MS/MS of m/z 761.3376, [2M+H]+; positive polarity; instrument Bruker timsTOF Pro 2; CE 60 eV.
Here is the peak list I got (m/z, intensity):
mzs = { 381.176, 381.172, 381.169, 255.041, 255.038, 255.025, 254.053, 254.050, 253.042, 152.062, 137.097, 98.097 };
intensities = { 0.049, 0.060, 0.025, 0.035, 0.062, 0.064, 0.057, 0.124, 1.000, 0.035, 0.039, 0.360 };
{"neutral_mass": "380.1671", "formula": "C21H24N4OS", "smiles": "CN1CCC(N(C)C(=O)c2cn(-c3ccccc3)nc2-c2cccs2)CC1"}
